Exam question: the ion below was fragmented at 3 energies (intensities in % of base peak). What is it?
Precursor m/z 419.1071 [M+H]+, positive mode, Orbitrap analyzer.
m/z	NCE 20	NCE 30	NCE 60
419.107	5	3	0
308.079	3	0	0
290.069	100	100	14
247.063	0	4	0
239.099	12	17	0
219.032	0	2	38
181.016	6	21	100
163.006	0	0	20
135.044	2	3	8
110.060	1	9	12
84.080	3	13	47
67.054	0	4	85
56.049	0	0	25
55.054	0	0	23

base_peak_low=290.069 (C14H13ClN3O2+); base_peak_high=181.016 (C8H6ClN2O+)
{"fragments": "290.069 C14H13ClN3O2+; 239.099 C12H13F2N2O+; 219.032 C11H8ClN2O+; 181.016 C8H6ClN2O+; 163.006 C8H4ClN2+; 110.060 C6H8NO+; 84.080 C5H10N+; 67.054 C5H7+", "formula": "C20H17ClF2N4O2", "smiles": "O=C(Nc1ccc(F)cc1F)N1CCC(n2cnc3cc(Cl)ccc3c2=O)CC1", "name": "4-(7-CHLORO-4-OXO-3,4-DIHYDROQUINAZOLIN-3-YL)-N-(2,4-DIFLUOROPHENYL)PIPERIDINE-1-CARBOXAMIDE"}
